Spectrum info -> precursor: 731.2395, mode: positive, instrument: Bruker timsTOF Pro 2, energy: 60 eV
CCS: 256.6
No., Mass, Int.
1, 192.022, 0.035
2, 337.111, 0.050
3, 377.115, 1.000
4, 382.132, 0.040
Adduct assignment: [2M+Na]+. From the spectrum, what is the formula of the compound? C16H22N2O5S.
